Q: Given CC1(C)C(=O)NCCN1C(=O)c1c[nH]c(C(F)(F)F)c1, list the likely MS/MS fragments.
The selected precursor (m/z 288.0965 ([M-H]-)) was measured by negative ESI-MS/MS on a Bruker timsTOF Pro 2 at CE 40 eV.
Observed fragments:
114.016,3 127.088,6 133.014,100 157.022,3 159.017,4 161.009,72 173.033,9 177.028,8 203.044,8 230.055,2 268.091,2 288.096,11
Ion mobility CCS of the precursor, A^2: 161.7
